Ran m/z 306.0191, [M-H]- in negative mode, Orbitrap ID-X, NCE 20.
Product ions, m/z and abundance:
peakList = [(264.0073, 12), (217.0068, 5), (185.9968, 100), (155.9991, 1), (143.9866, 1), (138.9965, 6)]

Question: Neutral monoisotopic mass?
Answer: 307.0263
Question: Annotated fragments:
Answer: 264.0073 C10H6N3O4S-; 217.0068 C10H5N2O2S-
Question: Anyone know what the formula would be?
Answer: C12H9N3O5S
Question: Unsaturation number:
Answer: 10
Question: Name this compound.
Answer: Nitazoxanide
Question: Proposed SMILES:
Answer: CC(=O)Oc1ccccc1C(=O)Nc1ncc([N+](=O)[O-])s1
